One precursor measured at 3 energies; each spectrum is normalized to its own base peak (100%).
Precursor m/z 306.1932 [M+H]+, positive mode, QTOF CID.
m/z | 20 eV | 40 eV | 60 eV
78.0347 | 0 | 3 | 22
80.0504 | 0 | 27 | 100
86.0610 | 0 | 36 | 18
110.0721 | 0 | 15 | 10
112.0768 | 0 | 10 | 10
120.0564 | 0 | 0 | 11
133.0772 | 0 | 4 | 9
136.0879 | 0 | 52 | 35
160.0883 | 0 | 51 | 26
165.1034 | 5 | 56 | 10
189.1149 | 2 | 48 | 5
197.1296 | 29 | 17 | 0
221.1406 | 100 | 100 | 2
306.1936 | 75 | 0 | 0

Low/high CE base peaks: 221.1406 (C11H17N4O+) / 80.0504 (C5H6N+).
fragments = 221.1406 C11H17N4O+, 197.1296 C10H17N2O2+, 189.1149 C10H13N4+, 165.1034 C9H13N2O+, 160.0883 C9H10N3+, 136.0879 C7H10N3+, 120.0564 C6H6N3+, 112.0768 C6H10NO+
formula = C15H23N5O2
smiles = COC1CC(c2nc(C3CC3)n[nH]2)N(CC(=O)N2CCC2)C1
